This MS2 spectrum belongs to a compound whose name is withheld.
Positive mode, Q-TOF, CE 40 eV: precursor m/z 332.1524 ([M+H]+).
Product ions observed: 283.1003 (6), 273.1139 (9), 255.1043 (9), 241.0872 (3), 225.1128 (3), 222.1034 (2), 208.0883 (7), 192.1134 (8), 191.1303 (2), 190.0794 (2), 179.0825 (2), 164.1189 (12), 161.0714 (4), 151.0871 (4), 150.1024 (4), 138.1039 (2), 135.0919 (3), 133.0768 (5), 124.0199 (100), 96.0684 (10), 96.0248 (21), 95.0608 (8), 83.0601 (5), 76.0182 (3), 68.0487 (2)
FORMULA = C16H18FN5O2
SMILES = CN1C(=O)CCC(NC(=O)c2ccncc2F)C1c1ccnn1C
NAME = 3-fluoro-N-[(2R,3R)-1-methyl-2-(1-methyl-1H-pyrazol-5-yl)-6-oxopiperidin-3-yl]pyridine-4-carboxamide
